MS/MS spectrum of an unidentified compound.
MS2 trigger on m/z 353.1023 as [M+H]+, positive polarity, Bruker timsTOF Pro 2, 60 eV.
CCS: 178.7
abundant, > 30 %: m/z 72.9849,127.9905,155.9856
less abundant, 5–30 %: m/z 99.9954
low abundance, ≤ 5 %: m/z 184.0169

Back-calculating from [M+H]+, 353.1023 - 1.0073 yields a neutral mass of 352.0950 Da.
formula_candidates=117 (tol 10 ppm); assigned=C15H17ClN4O4; error=+3.4 ppm; rdbe=9
Fragment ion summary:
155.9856 C6H3ClNO2+, loss of C9H15N3O2
127.9905 C5H3ClNO+, loss of C10H15N3O3
99.9954 C4H3ClN+, loss of C11H15N3O4
Fragment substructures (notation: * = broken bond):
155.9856 *Oc1ncc(C(*)=O)cc1Cl
127.9905 *Oc1ncc(*)cc1Cl
What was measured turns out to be CCOc1ncc(C(=O)NC2COCC2Oc2cn[nH]c2)cc1Cl, i.e. C15H17ClN4O4.
